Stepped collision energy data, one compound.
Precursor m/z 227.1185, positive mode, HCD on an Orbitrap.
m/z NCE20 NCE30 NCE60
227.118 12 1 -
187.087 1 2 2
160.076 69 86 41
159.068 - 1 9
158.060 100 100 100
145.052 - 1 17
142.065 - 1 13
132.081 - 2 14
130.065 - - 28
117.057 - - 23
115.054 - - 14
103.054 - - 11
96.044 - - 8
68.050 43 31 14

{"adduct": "[M+H]+", "formula": "C14H14N2O", "smiles": "C#CCN(C)Cc1ccc(O)c2ncccc12"}
